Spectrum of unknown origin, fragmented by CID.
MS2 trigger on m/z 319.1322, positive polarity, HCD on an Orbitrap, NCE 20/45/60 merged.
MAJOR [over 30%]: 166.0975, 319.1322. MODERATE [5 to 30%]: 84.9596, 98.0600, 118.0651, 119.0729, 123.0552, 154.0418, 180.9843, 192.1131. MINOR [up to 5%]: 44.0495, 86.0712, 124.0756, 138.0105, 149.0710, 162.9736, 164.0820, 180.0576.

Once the [M+H]+ adduct is accounted for, M = 319.1322 - 1.0073 = 318.1249 Da.
Accurate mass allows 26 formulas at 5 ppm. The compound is C16H19ClN4O (+0.6 ppm, 9 rings plus double bonds).
Fragment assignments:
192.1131 C10H14N3O+, loss of C6H6ClN
166.0975 C8H12N3O+, loss of C8H8ClN
154.0418 C8H9ClN+, loss of C8H11N3O
123.0552 C6H7N2O+, loss of C10H13ClN2
119.0729 C8H9N+, loss of C8H11ClN3O
118.0651 C8H8N+, loss of C8H12ClN3O
So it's Cc1[nH]c(N2CCN(c3cccc(Cl)c3)CC2)nc(=O)c1C, which fits C16H19ClN4O.
